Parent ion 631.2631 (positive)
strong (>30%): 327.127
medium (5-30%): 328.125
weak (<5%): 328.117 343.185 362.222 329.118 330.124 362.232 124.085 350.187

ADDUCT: [2M+Na]+
FORMULA: C15H20N4OS
SMILES: CC1CCc2c(sc(=O)n2Cc2nnc(C3CC3)n2C)C1
INSTRUMENT: Bruker timsTOF Pro 2
COLLISION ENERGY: 20 eV
CCS: 252.3
